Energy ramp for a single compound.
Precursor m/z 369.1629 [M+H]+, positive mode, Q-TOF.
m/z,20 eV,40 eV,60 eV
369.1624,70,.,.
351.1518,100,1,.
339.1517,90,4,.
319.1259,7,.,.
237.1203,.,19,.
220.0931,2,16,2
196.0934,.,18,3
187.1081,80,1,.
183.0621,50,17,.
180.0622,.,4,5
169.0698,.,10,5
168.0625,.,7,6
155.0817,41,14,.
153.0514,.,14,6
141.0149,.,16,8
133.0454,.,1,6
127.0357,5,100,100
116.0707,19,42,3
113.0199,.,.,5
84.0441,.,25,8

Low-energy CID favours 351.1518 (C18H21F2N2O3+), whereas high-energy CID favours 127.0357 (C7H5F2+).
fragments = 351.1518 C18H21F2N2O3+, 339.1517 C17H21F2N2O3+, 237.1203 C13H15F2N2+, 220.0931 C13H12F2N+, 196.0934 C11H12F2N+, 187.1081 C8H15N2O3+, 183.0621 C10H9F2O+, 169.0698 C9H9F2N+
formula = C18H22F2N2O4
smiles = COC(=O)CCN1CCC(NC2CCOC2c2ccc(F)c(F)c2)C1=O
